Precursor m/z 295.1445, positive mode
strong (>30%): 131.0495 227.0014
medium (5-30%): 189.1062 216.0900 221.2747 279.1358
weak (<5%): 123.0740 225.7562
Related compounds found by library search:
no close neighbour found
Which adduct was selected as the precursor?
[M+H]+
Candidate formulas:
C18H18N2O2 (+1.3 ppm), C16H23O3P (-4.3 ppm), C8H19FN8OS (-4.9 ppm), C13H24FO4P (-8.2 ppm), C16H17F3N2 (+9.7 ppm); 25 CHNOPSFCl formulas within 10 ppm
Write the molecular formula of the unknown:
C18H18N2O2
Fragment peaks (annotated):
131.0495 C9H7O+
Structure, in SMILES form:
C(=O)(c1cc(CC)ccn1)N(C)Cc1cc2ccccc2o1
Instrument:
Bruker timsTOF Pro 2
Which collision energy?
60 eV
CCS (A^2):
241.4
